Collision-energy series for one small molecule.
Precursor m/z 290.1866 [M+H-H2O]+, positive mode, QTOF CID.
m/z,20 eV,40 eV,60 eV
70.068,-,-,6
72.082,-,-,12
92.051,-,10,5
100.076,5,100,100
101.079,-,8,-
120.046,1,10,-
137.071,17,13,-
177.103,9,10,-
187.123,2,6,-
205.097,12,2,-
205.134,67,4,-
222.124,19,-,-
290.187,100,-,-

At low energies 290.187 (C16H24N3O2+) dominates the spectrum; 100.076 (C5H10NO+) does so at high energies.
{"fragments": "222.124 C11H16N3O2+, 205.134 C12H17N2O+, 205.097 C11H13N2O2+, 177.103 C10H13N2O+, 137.071 C7H9N2O+, 100.076 C5H10NO+, 72.082 C4H10N+", "formula": "C16H25N3O3", "smiles": "CC(NC(=O)c1ccc(CN2CCOCC2)cn1)C(C)(C)O"}
